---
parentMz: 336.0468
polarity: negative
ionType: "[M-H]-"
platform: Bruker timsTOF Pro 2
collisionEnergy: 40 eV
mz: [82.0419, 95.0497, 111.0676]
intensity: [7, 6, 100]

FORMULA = C13H16BrN5O
RDBE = 8
SMILES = Cc1ccc(Br)c(CNC(=O)NCc2nc(C)n[nH]2)c1
NAME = 1-[(2-bromo-5-methylphenyl)methyl]-3-[(3-methyl-1H-1,2,4-triazol-5-yl)methyl]urea
